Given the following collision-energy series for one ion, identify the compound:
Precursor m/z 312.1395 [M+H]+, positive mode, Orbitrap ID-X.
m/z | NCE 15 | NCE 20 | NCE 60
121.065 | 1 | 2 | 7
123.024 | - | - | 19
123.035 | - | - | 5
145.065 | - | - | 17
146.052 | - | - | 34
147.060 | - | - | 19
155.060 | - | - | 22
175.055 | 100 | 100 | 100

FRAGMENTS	175.055 C11H8FO+; 147.060 C10H8F+; 146.052 C10H7F+; 145.065 C10H9O+
FORMULA	C19H18FNO2
SMILES	COc1ccc(CNCc2ccc(-c3ccc(F)cc3)o2)cc1
